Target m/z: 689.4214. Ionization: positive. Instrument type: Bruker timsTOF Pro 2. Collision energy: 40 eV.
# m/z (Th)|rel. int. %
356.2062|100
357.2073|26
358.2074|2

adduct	[2M+Na]+
formula	C17H27N5O2
fragments	356.2062 C17H27N5NaO2+
